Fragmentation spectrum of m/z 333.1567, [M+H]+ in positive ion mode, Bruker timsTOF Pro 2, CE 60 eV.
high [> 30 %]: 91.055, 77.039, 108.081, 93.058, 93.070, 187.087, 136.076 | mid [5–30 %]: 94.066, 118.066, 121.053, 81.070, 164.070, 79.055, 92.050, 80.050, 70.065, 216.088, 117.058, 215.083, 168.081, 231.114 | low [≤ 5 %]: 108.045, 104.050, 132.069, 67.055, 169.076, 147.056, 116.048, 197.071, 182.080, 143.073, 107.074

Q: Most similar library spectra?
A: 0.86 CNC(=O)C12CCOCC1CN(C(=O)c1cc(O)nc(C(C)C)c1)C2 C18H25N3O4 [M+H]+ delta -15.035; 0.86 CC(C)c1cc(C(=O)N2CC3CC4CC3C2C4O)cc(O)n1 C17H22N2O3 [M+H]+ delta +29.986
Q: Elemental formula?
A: C16H20N4O4
Q: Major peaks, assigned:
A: 187.087 C11H11N2O+, 108.081 C7H10N+, 93.058 C6H7N+
Q: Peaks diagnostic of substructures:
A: 70.065 = pyrrolinium (proline/pyrrolidine immonium)
Q: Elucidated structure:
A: Cc1noc(C2CC(O)CN2C(=O)c2cc(O)nc(C(C)C)c2)n1
